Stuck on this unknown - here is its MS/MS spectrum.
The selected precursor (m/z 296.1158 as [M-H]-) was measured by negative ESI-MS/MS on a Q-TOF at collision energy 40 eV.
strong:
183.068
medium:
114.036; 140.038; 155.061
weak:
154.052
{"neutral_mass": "297.1226", "precursor_ion": "C15H14N5O2-", "fragments": "183.068 C10H7N4-", "formula": "C15H15N5O2", "rdbe": "11", "groups": "carboxylic acid; aniline nitrogen; benzene ring; pyrrolidine", "smiles": "Cc1nnc2c3ccccc3c(N3CCCC3C(=O)O)nn12"}
